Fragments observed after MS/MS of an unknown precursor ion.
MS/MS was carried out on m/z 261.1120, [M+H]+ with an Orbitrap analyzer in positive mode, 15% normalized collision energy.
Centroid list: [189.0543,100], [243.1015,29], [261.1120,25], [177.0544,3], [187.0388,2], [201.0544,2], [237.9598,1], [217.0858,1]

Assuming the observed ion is [M+H]+, M is 261.1120 - 1.0073 = 260.1047 Da.
5 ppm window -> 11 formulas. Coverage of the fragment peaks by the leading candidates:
C13H18F2OS +0.3 ppm, 99%
C15H16O4 -0.5 ppm, 99%
C6H18FN4O4P -0.9 ppm, 99%
Equal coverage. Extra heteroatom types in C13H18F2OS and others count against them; C15H16O4 stands (-0.5 ppm, RDBE 8).
Given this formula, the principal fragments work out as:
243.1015 C15H15O3+, loss of water (H2O)
189.0543 C11H9O3+, loss of C4H8O
Natural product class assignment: Shikimates and Phenylpropanoids; Coumarins; Simple coumarins
List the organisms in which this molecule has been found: Murraya gleniei, Murraya paniculata, Murraya exotica and others
Annotated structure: Meranzin (C15H16O4), COc1ccc2ccc(=O)oc2c1CC1OC1(C)C
